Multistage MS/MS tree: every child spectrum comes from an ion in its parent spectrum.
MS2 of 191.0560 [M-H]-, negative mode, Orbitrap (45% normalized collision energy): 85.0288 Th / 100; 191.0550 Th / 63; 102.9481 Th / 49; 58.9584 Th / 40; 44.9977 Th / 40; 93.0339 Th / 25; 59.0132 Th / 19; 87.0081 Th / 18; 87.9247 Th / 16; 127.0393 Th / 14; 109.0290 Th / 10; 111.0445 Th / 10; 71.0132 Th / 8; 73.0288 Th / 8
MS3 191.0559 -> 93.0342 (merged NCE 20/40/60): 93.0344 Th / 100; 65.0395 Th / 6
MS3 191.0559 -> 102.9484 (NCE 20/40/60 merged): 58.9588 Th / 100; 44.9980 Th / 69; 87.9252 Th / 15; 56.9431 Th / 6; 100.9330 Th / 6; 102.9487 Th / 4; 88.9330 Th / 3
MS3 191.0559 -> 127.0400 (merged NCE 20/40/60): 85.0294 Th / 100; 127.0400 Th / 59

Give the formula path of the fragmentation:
C7H11O6- -(CH6O5)-> C6H5O-
C7H11O6- -(CH4O3)-> C6H7O3-
formula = C7H12O6
name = quinic acid
smiles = O=C(O)C1(O)CC(O)C(O)C(O)C1
reported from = Vicia faba, Vaccinium macrocarpon, among others
